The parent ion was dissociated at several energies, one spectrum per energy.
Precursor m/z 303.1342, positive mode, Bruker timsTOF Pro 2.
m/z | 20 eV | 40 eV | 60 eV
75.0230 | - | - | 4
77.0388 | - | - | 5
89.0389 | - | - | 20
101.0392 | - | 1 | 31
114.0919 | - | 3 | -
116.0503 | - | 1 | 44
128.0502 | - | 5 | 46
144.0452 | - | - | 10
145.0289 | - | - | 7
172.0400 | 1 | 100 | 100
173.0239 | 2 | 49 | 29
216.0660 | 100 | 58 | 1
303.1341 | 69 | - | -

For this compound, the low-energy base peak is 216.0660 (C12H10NO3+) and the high-energy base peak is 172.0400 (C10H6NO2+).
adduct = [M+H]+
fragments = 216.0660 C12H10NO3+; 173.0239 C10H5O3+; 172.0400 C10H6NO2+; 144.0452 C9H6NO+; 101.0392 C8H5+
formula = C16H18N2O4
smiles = O=C(NCCN1CCOCC1)c1cc2ccccc2oc1=O
